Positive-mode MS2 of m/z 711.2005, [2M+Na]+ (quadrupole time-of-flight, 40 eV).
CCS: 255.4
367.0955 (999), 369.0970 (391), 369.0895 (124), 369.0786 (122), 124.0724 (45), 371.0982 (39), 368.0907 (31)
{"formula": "C16H22Cl2N2O2", "precursor_ion": "C32H44Cl4N4NaO4+", "rdbe": "6"}
